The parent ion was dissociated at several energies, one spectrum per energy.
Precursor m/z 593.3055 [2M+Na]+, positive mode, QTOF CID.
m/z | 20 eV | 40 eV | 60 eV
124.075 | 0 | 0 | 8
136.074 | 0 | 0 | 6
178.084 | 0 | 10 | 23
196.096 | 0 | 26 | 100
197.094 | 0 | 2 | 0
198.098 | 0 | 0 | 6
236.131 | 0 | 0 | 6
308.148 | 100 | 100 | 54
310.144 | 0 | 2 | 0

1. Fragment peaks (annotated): 196.096 C10H14NO3+; 178.084 C8H13NNaO2+
2. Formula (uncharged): C14H23NO5
3. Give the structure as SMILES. CCOC1CC1C(=O)N(CCC(=O)O)CC1CCCO1
